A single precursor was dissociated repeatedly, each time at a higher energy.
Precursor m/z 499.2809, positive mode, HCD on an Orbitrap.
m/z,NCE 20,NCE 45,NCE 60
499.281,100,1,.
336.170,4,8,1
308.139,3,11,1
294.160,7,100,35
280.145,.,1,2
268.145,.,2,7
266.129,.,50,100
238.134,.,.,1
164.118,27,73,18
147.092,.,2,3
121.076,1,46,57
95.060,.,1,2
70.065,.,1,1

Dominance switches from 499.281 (C29H35N6O2+) to 266.129 (C16H16N3O+) across the collision energy range.
adduct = [M+H]+
fragments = 308.139 C18H18N3O2+; 294.160 C18H20N3O+; 266.129 C16H16N3O+; 164.118 C9H14N3+; 121.076 C7H9N2+
formula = C29H34N6O2
smiles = CCOc1nc2c(c(C)nn2-c2cccc(C)c2)c(C)c1CCC(=O)N1CCN(c2ccccn2)CC1
